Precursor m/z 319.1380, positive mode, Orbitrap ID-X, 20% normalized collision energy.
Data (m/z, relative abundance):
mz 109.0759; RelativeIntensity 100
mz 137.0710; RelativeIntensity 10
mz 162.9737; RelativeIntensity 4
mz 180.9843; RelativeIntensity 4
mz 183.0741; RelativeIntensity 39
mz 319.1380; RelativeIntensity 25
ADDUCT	[M+H]+
NEUTRAL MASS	318.1304
PRECURSOR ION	C13H18F3N4O2+
FRAGMENTS	183.0741 C6H10F3N2O+; 137.0710 C7H9N2O+; 109.0759 C6H9N2+
FORMULA	C13H17F3N4O2
RDBE	6
GROUPS	amide; pyrrolidine; pyrazole; trifluoromethyl
SMILES	CC(C(=O)N1CC(C(N)=O)C(C(F)(F)F)C1)c1cnn(C)c1
